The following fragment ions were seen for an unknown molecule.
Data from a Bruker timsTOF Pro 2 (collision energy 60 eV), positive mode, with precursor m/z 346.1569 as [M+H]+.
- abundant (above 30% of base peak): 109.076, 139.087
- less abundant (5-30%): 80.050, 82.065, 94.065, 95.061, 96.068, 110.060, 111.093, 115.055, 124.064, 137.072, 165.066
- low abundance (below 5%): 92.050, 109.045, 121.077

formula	C18H20FN3O3
groups	urea; benzene ring; pyridine; aryl fluoride
smiles	N(C(=O)NCc1cccc(OC2CC2)c1F)c1c(C)ccn(C)c1=O
